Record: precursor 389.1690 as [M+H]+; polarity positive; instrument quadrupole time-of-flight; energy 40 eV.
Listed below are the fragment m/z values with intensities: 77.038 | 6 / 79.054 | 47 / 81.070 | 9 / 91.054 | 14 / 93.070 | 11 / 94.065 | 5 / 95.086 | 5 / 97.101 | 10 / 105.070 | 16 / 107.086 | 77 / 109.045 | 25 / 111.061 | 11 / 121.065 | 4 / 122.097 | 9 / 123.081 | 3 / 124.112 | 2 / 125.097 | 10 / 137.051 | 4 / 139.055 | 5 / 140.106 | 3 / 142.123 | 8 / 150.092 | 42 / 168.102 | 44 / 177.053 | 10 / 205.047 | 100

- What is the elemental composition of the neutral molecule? C18H23F3N2O4
- SMILES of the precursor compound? COc1cccc(OC(F)(F)F)c1CNC(=O)N1CC2CCC1C(CO)C2
- Putative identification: 6-(hydroxymethyl)-N-{[2-methoxy-6-(trifluoromethoxy)phenyl]methyl}-2-azabicyclo[2.2.2]octane-2-carboxamide
